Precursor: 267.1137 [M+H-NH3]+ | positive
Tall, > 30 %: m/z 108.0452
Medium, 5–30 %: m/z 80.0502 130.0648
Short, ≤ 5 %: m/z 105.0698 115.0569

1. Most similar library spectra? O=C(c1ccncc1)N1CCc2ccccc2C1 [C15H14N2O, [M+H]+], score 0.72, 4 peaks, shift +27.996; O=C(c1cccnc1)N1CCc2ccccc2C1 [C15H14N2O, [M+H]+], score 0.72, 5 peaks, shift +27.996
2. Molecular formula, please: C16H17N3O2
3. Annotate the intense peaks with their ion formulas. 130.0648 C9H8N+, 108.0452 C6H6NO+, 80.0502 C5H6N+
4. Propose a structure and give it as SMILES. Cc1[nH]ccc1C(=O)N1Cc2ccccc2CC1C(N)=O
5. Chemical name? (3S)-2-(2-methyl-1H-pyrrole-3-carbonyl)-1,2,3,4-tetrahydroisoquinoline-3-carboxamide
6. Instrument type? Bruker timsTOF Pro 2
7. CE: 60 eV
